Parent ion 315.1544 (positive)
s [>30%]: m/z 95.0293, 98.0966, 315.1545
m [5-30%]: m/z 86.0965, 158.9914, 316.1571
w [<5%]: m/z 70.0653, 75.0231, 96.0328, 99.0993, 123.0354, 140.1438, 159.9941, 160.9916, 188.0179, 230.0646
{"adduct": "[M+H]+", "formula": "C15H23FN2O2S", "groups": "tertiary amine, sulfonamide, benzene ring, piperidine, aryl fluoride", "name": "4-fluoro-N-[2-methyl-3-(piperidin-1-yl)propyl]benzene-1-sulfonamide", "smiles": "CC(CNS(=O)(=O)c1ccc(F)cc1)CN1CCCCC1", "instrument": "Bruker timsTOF Pro 2", "collision_energy": "stepped 20/40/60 eV", "ccs": "169.0"}
